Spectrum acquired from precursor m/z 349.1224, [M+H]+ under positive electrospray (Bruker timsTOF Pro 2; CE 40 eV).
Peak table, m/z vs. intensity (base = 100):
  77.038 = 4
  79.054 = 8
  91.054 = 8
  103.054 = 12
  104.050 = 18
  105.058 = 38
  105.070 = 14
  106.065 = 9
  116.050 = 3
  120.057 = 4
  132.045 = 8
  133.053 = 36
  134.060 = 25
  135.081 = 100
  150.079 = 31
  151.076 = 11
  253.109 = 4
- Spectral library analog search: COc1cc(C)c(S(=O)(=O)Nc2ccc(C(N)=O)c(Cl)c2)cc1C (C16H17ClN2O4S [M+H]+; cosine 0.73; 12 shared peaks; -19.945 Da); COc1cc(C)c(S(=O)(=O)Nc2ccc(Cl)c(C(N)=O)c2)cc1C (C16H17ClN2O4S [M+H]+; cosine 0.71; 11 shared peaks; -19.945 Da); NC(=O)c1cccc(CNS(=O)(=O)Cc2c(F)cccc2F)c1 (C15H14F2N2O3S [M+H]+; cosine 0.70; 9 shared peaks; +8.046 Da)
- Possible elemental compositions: C17H20N2O4S (+2.1 ppm), C16H23Cl2FN2O (-5.8 ppm), C16H23F2O2PS (+7.7 ppm); 93 CHNOPSFCl formulas within 10 ppm
- Top-ranked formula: C17H20N2O4S
- Exercise: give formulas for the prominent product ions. 150.079 C8H10N2O+, 135.081 C9H11O+, 134.060 C8H8NO+, 133.053 C8H7NO+, 105.058 C7H7N+
- Name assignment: 2-(N-methyl-4-methoxy-2,6-dimethylbenzenesulfonamido)benzamide
- Can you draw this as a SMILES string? COc1cc(C)c(S(=O)(=O)N(C)c2ccccc2C(N)=O)c(C)c1
